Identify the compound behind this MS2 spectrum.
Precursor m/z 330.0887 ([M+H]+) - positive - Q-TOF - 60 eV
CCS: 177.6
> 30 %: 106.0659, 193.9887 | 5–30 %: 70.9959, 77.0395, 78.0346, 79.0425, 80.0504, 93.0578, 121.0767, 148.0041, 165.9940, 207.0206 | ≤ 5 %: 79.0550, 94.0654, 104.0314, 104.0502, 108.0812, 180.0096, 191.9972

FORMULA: C14H14F3N3OS
GROUPS: amide, pyridine, thiazole, trifluoromethyl
SMILES: c1cncc(C(C)N(C)C(=O)c2sc(C(F)(F)F)nc2C)c1
